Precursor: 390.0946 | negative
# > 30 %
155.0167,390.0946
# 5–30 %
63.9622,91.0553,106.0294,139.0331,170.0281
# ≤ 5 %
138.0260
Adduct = [M-H]-
Candidate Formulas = C14H25F3NO2PS2 (+0.6 ppm), C18H21N3O3S2 (-1.4 ppm), C11H18FN9O2S2 (+2.5 ppm), C18H15F6NO2 (+3.0 ppm); 72 CHNOPSFCl formulas within 5 ppm
Formula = C18H21N3O3S2
Fragments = 155.0167 C7H7O2S-; 139.0331 C6H7N2S-; 63.9622 O2S-
Groups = amide, sulfonamide, benzene ring, pyrrolidine, thiazole
Smiles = Cc1ccc(S(=O)(=O)N2CCCC2C(=O)Nc2nc3c(s2)CCC3)cc1
Instrument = Orbitrap ID-X
Collision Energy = NCE 20/45/60 merged
